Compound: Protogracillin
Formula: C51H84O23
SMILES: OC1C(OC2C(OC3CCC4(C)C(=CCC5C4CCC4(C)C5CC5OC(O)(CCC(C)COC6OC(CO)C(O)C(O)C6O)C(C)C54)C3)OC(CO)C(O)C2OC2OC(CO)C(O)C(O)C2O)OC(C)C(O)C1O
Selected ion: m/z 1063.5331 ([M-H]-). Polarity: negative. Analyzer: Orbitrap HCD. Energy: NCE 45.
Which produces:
over 30%	113.024, 101.024, 71.013, 89.024
